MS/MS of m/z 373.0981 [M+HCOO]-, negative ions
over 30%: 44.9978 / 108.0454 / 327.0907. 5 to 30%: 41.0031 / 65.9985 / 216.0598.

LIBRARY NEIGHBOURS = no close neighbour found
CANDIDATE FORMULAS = C17H22Cl2O2 (+0.6 ppm), C16H16N4O2S (+1.5 ppm), C14H21N2O3PS (-3.5 ppm), C21H13FN2O (-3.9 ppm); 32 CHNOPSFCl formulas within 5 ppm
FORMULA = C16H16N4O2S
NEUTRAL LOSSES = CH2O2 (formic acid from the adduct) to 327.0907
SMILES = c1(C(=O)NCc2cc(-c3cccs3)nn2C)cc(C2CC2)on1
INSTRUMENT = Orbitrap ID-X, MSn scans merged into one pseudo-MS2
COLLISION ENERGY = stepped or merged NCE 15/20/40/60
